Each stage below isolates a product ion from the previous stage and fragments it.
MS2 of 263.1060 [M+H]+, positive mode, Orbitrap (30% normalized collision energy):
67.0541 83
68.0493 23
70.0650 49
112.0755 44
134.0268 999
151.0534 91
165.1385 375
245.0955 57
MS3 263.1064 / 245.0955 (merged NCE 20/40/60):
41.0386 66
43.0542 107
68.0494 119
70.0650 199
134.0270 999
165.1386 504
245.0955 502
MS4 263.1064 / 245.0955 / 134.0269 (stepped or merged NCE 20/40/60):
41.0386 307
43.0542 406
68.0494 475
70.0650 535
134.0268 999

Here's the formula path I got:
C10H19N2O4S+, minus H2O gives C10H17N2O3S+, minus C6H9NO gives C4H8NO2S+
{"formula": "C10H18N2O4S", "smiles": "C1CC(NS(=O)(=O)N2CCCC2)CC1C(=O)O"}
